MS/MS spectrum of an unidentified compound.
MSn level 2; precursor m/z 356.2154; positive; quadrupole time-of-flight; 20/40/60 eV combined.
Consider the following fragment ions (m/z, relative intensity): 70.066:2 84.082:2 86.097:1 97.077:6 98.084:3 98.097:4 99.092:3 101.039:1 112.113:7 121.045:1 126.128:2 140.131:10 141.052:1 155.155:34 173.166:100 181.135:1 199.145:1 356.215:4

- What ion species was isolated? [M+H]+
- What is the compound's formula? C18H27F2N3O2
- What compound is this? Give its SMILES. CC(C)(O)CN1CCN(C(=O)NCCc2cc(F)ccc2F)C(C)C1
